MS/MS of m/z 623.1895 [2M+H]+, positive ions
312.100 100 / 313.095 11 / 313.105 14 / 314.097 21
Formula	C11H16F3N3O2S
Instrument	Bruker timsTOF Pro 2
Collision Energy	40 eV
Ccs	223.4
